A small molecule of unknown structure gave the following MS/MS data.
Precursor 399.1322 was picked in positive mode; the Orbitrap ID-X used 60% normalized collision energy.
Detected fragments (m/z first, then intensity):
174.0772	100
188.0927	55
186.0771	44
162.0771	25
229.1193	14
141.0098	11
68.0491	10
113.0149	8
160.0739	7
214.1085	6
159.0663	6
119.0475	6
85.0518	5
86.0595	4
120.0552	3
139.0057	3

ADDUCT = [M+H]+
NEUTRAL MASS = 398.1258
PRECURSOR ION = C19H20ClN6O2+
FRAGMENTS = 229.1193 C11H13N6+, 188.0927 C9H10N5+, 186.0771 C9H8N5+, 174.0772 C8H8N5+, 162.0771 C7H8N5+, 141.0098 C7H6ClO+, 113.0149 C6H6Cl+, 68.0491 C4H6N+
FORMULA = C19H19ClN6O2
RDBE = 13
GROUPS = amide; aniline nitrogen; benzene ring; piperazine; pyrazole; pyrimidine; aryl chloride
SMILES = O=C(COc1ccc(Cl)cc1)N1CCN(c2cc(-n3cccn3)ncn2)CC1
